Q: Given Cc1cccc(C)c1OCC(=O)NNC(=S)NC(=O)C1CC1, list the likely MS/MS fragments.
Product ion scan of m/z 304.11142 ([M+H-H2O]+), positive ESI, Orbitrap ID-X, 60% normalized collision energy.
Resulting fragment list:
**Intense (over 30%)** 69.03308 / 115.01941
**Moderate (5 to 30%)** 41.03838 / 70.06469 / 114.01178 / 176.02747
**Faint (up to 5%)** 43.02886 / 58.99468 / 62.01821 / 204.05901
